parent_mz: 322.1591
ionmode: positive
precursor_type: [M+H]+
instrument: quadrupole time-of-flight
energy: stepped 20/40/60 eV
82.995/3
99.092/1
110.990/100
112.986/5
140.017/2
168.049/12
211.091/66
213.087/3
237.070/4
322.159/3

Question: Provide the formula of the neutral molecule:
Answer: C16H23N3O2S
Question: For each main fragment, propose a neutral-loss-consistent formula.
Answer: 237.070 C11H13N2O2S+, 211.091 C10H15N2OS+, 168.049 C8H10NOS+, 110.990 C5H3OS+, 82.995 C4H3S+
Question: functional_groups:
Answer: amide; urea; thiophene
Question: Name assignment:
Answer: N-(cyclobutylmethyl)-4-(thiophene-2-carbonyl)-1,4-diazepane-1-carboxamide
Question: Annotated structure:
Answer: O=C(NCC1CCC1)N1CCCN(C(=O)c2cccs2)CC1
